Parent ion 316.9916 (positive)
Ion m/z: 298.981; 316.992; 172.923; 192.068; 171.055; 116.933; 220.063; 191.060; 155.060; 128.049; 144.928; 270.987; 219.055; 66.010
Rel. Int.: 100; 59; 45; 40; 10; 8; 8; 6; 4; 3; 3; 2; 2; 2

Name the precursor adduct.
[M+H]+
Which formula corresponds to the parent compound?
C14H9BrN2O2
MS2 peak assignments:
298.981 C14H8BrN2O+, 192.068 C13H8N2+, 172.923 C5H2BrO2+, 171.055 C10H7N2O+, 116.933 C3H2Br+
Q: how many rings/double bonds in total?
11
Please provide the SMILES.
O=C(Nc1cccc2cccnc12)c1ccc(Br)o1
Any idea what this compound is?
5-bromo-N-(quinolin-8-yl)furan-2-carboxamide
Instrument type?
Orbitrap ID-X
Collision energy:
merged NCE 20/30/60
